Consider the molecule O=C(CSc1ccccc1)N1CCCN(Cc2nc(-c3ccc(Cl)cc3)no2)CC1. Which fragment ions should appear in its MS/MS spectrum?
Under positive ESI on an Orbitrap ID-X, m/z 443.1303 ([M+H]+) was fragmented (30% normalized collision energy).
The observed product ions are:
strong (>30%): 220.0793 263.1216
medium (5-30%): 113.1071 208.0793
